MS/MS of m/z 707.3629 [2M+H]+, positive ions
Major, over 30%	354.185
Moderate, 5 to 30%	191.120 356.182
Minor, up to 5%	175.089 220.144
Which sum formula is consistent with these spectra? C17H27N3O3S
Main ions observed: 354.185 C17H28N3O3S+, 191.120 C8H19N2OS+
What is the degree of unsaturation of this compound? 6
Canonical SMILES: CC(C)(C)CS(=O)(=O)NCC1CC(=O)N(CC)C1c1cccnc1
Instrument: Bruker timsTOF Pro 2
Which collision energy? 20/40/60 eV combined
CCS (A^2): 266.6
